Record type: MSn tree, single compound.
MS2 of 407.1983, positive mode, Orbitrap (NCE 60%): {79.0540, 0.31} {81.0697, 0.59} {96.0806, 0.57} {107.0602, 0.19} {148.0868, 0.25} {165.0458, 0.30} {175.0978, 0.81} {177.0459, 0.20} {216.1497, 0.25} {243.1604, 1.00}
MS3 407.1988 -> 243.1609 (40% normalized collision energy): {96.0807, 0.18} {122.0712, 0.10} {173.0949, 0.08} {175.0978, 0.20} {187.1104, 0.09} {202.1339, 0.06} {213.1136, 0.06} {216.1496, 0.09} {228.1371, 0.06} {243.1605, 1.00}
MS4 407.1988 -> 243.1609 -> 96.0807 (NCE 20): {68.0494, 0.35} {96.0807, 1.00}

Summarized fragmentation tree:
C22H24FN6O+ -(C8H5FN2O)-> C14H19N4+ -(C8H9N3)-> C6H10N+
adduct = [M+H]+
formula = C22H23FN6O
smiles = Cc1cc(N2CCC(Cn3cnc4cc(F)ccc4c3=O)CC2)n2nc(C)cc2n1
